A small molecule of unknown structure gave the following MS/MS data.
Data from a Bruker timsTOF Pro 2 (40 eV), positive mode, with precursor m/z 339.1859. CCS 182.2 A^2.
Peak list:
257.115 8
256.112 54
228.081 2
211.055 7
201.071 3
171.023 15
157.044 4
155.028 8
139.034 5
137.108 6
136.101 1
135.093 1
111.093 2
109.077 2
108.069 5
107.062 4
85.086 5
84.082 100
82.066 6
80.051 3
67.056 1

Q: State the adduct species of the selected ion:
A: [M+H]+
Q: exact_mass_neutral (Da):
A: 338.1776
Q: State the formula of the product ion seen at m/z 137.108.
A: C8H13N2+
Q: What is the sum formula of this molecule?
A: C16H26N4O2S
Q: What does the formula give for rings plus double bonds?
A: 6
Q: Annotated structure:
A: CCn1nc(C2CC2)cc1S(=O)(=O)N(C1CCNCC1)C1CC1
Q: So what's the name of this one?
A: N,3-dicyclopropyl-1-ethyl-N-(piperidin-4-yl)-1H-pyrazole-5-sulfonamide
